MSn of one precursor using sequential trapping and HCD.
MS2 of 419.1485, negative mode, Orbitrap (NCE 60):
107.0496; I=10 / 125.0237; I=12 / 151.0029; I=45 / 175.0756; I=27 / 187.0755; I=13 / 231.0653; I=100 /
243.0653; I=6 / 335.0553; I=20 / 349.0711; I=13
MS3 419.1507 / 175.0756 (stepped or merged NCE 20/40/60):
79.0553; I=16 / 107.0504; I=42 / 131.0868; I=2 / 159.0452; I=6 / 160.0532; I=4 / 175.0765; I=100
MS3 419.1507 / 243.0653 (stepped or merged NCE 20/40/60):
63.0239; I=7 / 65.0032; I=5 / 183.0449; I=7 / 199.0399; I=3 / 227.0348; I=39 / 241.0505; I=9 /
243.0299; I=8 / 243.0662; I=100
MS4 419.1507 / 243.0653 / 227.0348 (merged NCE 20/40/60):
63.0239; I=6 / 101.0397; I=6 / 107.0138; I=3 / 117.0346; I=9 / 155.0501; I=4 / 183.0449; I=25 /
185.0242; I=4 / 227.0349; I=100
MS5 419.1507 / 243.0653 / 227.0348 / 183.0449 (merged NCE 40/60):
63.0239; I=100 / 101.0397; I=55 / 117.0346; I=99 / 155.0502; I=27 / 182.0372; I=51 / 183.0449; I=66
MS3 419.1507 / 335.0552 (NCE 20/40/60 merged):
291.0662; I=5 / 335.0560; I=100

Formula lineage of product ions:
C25H23O6-, minus C14H12O4 gives C11H11O2-
C25H23O6-, minus C11H12O2 gives C14H11O4-, minus CH4 gives C13H7O4-, minus CO2 gives C12H7O2-
C25H23O6-, minus C6H12 gives C19H11O6-
Adduct: [M-H]-
Formula: C25H24O6
Class: Phenylpropanoids and polyketides > Flavonoids
Np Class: Shikimates and Phenylpropanoids > Flavonoids > Flavones
Smiles: CC(C)=CCc1c(-c2ccc(O)c3c2OC(C)(C)C=C3)oc2cc(O)cc(O)c2c1=O
Name: Kuwanon A
